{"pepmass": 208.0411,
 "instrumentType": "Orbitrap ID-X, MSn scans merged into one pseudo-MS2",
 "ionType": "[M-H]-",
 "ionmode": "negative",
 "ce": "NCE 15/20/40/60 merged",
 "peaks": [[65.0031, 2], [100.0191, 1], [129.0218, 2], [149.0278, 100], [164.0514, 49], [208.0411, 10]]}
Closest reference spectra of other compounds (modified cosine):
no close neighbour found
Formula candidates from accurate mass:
C6H7N7S (+0.1 ppm), C8H10F3NS (-1.1 ppm), C7H13Cl2N3 (-1.3 ppm), C5H9ClFN5O (+2.0 ppm), C10H8FNO3 (-2.1 ppm); 6 CHNOPSFCl formulas within 5 ppm
What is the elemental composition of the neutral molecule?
C10H8FNO3
Notes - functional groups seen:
carboxylic acid; methoxy; benzene ring; indole; aryl fluoride
SMILES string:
O=C(O)c1cc2c(OC)ccc(F)c2[nH]1
